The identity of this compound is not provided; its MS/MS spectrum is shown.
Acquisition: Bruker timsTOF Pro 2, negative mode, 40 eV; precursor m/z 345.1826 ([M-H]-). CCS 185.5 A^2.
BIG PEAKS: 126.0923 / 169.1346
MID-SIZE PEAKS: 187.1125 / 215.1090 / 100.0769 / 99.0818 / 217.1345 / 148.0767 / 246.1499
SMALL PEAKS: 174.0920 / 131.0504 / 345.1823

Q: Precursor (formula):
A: C19H25N2O4-
Q: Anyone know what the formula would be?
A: C19H26N2O4
Q: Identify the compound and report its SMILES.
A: CC(C)(C)C(=O)N1CCN(C(=O)CCc2ccc(C(=O)O)cc2)CC1
